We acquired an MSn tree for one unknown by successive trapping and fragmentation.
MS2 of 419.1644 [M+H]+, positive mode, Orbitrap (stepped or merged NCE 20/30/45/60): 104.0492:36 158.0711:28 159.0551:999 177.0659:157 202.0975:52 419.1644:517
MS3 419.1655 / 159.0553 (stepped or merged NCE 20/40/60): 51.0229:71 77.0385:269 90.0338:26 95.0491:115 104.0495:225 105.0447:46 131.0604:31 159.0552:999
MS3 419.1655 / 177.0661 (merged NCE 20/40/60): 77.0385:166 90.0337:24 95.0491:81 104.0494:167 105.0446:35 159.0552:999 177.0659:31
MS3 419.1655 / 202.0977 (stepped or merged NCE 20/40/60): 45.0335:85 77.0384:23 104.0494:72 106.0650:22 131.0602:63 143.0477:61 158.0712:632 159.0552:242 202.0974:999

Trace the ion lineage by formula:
C22H23N6OS+, minus C13H16N4S gives C9H7N2O+
C22H23N6OS+, minus C11H11N3S gives C11H12N3O+
Q: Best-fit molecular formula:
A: C22H22N6OS
Q: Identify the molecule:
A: 1-METHYL-3-{4-[5-(4-METHYL-1,3-THIAZOL-2-YL)PYRIDIN-2-YL]PIPERAZINE-1-CARBONYL}-1H-INDAZOLE
Q: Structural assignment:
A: Cc1csc(-c2ccc(N3CCN(C(=O)c4nn(C)c5ccccc45)CC3)nc2)n1
